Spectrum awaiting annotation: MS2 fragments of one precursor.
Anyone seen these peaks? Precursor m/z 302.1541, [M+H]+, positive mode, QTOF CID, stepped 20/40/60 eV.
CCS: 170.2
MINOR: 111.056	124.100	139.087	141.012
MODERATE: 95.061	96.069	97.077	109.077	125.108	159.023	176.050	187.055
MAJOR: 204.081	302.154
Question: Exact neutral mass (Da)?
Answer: 301.1460
Question: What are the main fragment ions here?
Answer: 204.081 C7H14N3O2S+; 187.055 C7H11N2O2S+; 125.108 C7H13N2+; 109.077 C6H9N2+; 97.077 C5H9N2+; 96.069 C5H8N2+; 95.061 C5H7N2+
Question: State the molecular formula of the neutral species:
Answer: C13H23N3O3S
Question: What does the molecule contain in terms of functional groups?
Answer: sulfonamide; pyrazole
Question: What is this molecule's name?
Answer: 1-ethyl-3,5-dimethyl-N-(4-methyloxan-4-yl)-1H-pyrazole-4-sulfonamide
Question: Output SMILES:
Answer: CCn1nc(C)c(S(=O)(=O)NC2(C)CCOCC2)c1C
